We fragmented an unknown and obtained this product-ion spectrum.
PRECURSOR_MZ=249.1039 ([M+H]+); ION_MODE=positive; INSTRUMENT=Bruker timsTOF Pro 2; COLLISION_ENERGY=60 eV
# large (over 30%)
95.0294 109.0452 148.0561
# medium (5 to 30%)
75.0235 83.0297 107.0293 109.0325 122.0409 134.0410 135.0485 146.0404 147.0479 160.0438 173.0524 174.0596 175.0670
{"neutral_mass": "248.0961", "precursor_ion": "C13H14FN2O2+", "fragments": "175.0670 C10H8FN2+, 146.0404 C9H5FN+, 109.0452 C7H6F+, 95.0294 C6H4F+, 75.0235 C6H3+", "neutral_losses": "C3H6O2 (C3H6O2 (methyl acetate or propionic acid)) to 175.0670", "diagnostic_ions": "109.0452 = fluorobenzyl", "formula": "C13H13FN2O2", "rdbe": "8", "groups": "carboxylic acid, benzene ring, pyrazole, aryl fluoride", "smiles": "CCCc1c(C(=O)O)cnn1-c1ccc(F)cc1"}
